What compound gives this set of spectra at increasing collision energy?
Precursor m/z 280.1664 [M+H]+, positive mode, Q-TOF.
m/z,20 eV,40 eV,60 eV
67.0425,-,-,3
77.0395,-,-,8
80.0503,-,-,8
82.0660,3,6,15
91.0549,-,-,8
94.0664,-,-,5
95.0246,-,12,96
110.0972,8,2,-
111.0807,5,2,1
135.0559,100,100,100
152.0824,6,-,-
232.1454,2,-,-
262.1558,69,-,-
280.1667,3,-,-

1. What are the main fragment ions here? 262.1558 C14H20N3O2+, 135.0559 C7H7N2O+, 95.0246 C4H3N2O+, 82.0660 C5H8N+
2. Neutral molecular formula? C14H21N3O3
3. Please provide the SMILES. c1nn(C2CC2)cc1C(=O)NCCC1(O)CCCOC1
